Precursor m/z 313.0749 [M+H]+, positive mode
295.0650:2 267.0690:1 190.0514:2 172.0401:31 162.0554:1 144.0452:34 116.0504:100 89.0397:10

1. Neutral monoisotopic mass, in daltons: 312.0666
2. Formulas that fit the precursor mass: C13H14FN2O4P (+0.3 ppm), C12H16ClF3N2S (+0.5 ppm), C9H11F3N4O5 (-1.7 ppm), C17H13ClN2O2 (+3.4 ppm); 73 CHNOPSFCl formulas within 10 ppm
3. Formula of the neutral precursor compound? C17H13ClN2O2
4. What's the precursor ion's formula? C17H14ClN2O2+
5. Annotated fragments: 172.0401 C10H6NO2+; 144.0452 C9H6NO+; 116.0504 C8H6N+
6. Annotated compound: N-(2-chloro-4-methylphenyl)-2-phenyl-1,3-oxazole-4-carboxamide
7. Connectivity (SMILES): Cc1ccc(NC(=O)c2coc(-c3ccccc3)n2)c(Cl)c1
8. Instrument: Bruker timsTOF Pro 2
9. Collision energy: 40 eV
